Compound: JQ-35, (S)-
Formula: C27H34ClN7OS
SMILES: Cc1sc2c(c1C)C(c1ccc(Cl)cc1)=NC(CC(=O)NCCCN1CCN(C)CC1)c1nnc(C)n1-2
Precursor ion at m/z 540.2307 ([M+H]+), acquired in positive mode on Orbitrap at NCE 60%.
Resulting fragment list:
strong (>30%): 141.1386 218.0752 289.0569 314.0519 341.0628 383.0738
medium (5-30%): 70.0651 113.1073 138.9946 238.0563 246.0701 355.0761
